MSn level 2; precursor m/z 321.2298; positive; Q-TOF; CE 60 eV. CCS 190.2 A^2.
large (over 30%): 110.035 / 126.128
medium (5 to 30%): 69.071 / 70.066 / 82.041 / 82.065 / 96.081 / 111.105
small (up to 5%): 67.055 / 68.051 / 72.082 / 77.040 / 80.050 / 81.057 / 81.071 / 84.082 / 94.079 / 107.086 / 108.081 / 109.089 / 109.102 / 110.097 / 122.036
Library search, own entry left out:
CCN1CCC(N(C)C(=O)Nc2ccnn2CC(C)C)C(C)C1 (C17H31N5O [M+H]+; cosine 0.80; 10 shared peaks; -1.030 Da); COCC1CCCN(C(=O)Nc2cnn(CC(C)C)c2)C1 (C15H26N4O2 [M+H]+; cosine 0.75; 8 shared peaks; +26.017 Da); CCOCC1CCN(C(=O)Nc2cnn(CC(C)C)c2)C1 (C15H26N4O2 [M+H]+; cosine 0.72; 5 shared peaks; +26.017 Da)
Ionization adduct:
[M+H]+
Formula:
C17H28N4O2
Determine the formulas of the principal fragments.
126.128 C8H16N+, 111.105 C7H13N+, 110.035 C4H4N3O+, 96.081 C6H10N+, 82.065 C5H8N+, 82.041 C3H4N3+, 70.066 C4H8N+, 69.071 C5H9+
Deduced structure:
CC(C1CC1)n1cc(NC(=O)N2CC(C)(C)OC(C)(C)C2)cn1
Name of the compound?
N-[1-(1-cyclopropylethyl)-1H-pyrazol-4-yl]-2,2,6,6-tetramethylmorpholine-4-carboxamide
